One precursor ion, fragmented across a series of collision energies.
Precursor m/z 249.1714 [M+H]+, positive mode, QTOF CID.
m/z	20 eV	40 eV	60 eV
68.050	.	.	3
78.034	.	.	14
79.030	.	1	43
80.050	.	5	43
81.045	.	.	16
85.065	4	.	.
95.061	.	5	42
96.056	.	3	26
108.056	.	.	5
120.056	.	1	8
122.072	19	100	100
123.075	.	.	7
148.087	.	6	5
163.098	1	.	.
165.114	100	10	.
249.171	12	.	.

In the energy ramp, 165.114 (C8H13N4+) starts as the base peak and 122.072 (C6H8N3+) ends as it.
Formula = C13H20N4O
Smiles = CC(C)CC(=O)N1CCN(c2ncccn2)CC1
